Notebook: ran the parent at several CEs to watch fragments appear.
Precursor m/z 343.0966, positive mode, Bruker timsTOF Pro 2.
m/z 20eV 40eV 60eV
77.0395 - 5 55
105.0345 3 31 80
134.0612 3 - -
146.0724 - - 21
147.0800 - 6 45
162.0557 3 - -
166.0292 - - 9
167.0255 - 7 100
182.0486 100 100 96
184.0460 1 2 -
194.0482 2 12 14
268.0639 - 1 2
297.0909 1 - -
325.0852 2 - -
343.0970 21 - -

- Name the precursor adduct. [M+H]+
- Which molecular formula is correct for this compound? C17H15ClN4O2
- Proposed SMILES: Cn1c(NC(=O)CNC(=O)c2ccccc2)nc2cc(Cl)ccc21
